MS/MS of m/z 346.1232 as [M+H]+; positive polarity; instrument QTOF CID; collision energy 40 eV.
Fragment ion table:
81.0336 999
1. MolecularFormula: C17H19N3O3S
2. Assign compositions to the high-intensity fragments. 81.0336 C5H5O+
3. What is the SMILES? c1coc(Cn2c(SCC3CCOCC3)nnc2-c2ccco2)c1
4. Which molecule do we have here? 3-(furan-2-yl)-4-[(furan-2-yl)methyl]-5-{[(oxan-4-yl)methyl]sulfanyl}-4H-1,2,4-triazole
